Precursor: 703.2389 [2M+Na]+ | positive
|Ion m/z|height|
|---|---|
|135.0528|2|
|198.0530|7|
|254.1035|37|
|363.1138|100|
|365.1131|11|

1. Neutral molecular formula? C19H20N2O2S
2. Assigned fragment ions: 363.1138 C19H20N2NaO2S+, 198.0530 C10H9NNaO2+
3. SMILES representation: O=C(CNC(=O)C(Sc1ccccc1)c1ccccc1)NC1CC1
4. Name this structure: N-[(cyclopropylcarbamoyl)methyl]-2-phenyl-2-(phenylsulfanyl)acetamide
5. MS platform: Bruker timsTOF Pro 2
6. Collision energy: 20/40/60 eV combined
7. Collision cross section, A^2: 262.5
